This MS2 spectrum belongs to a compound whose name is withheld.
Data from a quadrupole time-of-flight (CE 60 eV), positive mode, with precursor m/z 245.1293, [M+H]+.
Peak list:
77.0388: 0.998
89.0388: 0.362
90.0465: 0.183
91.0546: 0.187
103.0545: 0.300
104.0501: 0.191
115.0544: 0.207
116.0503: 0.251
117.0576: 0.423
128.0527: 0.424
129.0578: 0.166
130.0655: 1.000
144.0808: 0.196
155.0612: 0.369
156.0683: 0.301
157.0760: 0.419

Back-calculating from [M+H]+, 245.1293 - 1.0073 yields a neutral mass of 244.1220 Da.
Neutral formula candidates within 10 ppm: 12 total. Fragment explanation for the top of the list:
C7H16N8S +0.7 ppm, 39%
C12H21O3P -3.3 ppm, 29%
C14H16N2O2 +3.5 ppm, 93%
C9H17ClN6 +7.0 ppm, 29%
C7H13FN8O +9.8 ppm, 93%
Fragment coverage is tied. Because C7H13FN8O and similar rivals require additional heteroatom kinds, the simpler C14H16N2O2 is chosen (+3.5 ppm; RDBE 8).
Observed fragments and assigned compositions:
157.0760 C10H9N2+, loss of C4H8O2
156.0683 C10H8N2+, loss of C4H9O2
155.0612 C10H7N2+, loss of C4H10O2
77.0388 C6H5+, loss of C8H12N2O2; phenyl
Each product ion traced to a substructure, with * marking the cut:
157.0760 *Cc1c(*)cnn1-c1ccccc1
156.0683 *Cc1c(*)cnn1-c1ccccc1
155.0612 *Cc1c(*)cnn1-c1ccccc1
77.0388 *c1ccccc1
Final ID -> c1cccc(-n2ncc(C(=O)OC)c2CCC)c1 | C14H16N2O2
